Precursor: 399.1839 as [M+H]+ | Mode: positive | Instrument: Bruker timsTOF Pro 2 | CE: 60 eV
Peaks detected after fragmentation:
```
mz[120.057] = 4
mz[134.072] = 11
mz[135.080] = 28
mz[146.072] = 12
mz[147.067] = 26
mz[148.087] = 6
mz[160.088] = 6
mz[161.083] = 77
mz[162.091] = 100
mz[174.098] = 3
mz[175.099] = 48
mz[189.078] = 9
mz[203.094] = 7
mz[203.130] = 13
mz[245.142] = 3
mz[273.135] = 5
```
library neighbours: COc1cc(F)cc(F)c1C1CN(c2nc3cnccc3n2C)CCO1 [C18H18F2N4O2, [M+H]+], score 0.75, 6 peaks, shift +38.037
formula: C21H23FN4O3
fragments: 148.087 C8H10N3+, 146.072 C8H8N3+
smiles: Cc1c(C)n(CC2CCCO2)c2ncnc(NC(=O)COc3ccccc3F)c12
